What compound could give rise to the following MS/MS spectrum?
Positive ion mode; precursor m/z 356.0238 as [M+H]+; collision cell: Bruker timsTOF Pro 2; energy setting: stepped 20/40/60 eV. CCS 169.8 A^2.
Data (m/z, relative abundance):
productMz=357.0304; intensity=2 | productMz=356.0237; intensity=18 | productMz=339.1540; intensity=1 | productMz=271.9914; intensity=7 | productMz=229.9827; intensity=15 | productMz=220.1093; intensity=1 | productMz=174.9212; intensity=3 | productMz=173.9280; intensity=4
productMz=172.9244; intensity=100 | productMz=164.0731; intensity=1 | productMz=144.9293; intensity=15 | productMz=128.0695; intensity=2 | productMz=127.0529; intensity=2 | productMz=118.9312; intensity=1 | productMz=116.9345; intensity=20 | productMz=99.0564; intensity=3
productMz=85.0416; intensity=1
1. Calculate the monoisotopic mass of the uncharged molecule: 355.0168
2. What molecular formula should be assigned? C13H14BrN3O4
3. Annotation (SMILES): Cc1nnc(C2CN(C(=O)c3coc(Br)c3)CC(C)O2)o1
